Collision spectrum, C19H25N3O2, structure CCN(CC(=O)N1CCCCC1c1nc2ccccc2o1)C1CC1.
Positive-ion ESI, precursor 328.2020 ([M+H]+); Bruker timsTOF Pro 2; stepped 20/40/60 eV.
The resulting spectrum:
m/z (Th), Rel. Int., assignment
67.054, 0.03, C5H7+
70.065, 0.05, C4H8N+
95.086, 0.14, 
98.097, 1.00, C6H12N+
104.050, 0.02, C7H6N+
126.092, 0.13, C7H12NO+
187.087, 0.04, C11H11N2O+
243.112, 0.05, C14H15N2O2+
272.140, 0.03, C15H18N3O2+
326.187, 0.33, 
328.202, 0.47, C19H26N3O2+
